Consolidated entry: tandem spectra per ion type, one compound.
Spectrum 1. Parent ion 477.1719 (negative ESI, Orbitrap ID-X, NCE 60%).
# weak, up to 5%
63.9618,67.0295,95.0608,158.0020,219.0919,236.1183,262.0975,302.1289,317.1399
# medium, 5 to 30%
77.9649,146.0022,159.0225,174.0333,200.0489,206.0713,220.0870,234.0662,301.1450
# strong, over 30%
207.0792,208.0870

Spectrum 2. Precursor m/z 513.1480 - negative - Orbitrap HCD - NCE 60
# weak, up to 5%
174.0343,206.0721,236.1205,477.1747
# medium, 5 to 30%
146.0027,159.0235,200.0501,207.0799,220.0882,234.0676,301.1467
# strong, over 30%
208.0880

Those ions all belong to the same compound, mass 478.1792 from 477.1719 as [M-H]-, 478.1786 from 513.1480 as [M+Cl]-.
Elemental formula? C24H26N6O3S. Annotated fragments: from the [M-H]- precursor, 77.9649 NO2S-. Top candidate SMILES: CCn1cnc(S(=O)(=O)N2CCCC(C(=O)Nc3ccc(-c4nc5ccccc5[nH]4)cc3)C2)c1. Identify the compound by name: N-[4-(1H-1,3-BENZODIAZOL-2-YL)PHENYL]-1-[(1-ETHYL-1H-IMIDAZOL-4-YL)SULFONYL]PIPERIDINE-3-CARBOXAMIDE.
